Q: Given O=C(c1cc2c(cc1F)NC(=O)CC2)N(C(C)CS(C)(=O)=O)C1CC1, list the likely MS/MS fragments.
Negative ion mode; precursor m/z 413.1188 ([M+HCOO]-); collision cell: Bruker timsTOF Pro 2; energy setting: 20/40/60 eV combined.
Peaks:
BEGIN PEAKS
367.114 ... 100
78.986 ... 47
247.090 ... 9
63.964 ... 7
247.109 ... 4
192.077 ... 3
186.073 ... 3
163.044 ... 3
164.050 ... 2
END PEAKS
